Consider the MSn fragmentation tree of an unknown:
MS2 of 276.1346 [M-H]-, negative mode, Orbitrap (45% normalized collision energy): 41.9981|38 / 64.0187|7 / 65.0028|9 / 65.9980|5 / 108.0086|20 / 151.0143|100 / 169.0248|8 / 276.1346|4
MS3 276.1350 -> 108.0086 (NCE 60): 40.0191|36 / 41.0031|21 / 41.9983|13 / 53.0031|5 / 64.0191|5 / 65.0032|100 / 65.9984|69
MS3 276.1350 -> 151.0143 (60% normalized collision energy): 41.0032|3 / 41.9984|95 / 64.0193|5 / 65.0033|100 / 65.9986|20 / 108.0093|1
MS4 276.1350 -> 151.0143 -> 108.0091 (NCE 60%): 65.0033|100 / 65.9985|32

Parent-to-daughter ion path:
C14H18N3O3- -(C9H16N2O)-> C5H2NO2-
C14H18N3O3- -(C8H15N)-> C6H3N2O3- -(CHNO)-> C5H2NO2-
FORMULA	C14H19N3O3
SMILES	CC1(C)CC2CN(C(=O)Cc3cc(=O)[nH]c(=O)[nH]3)CC21
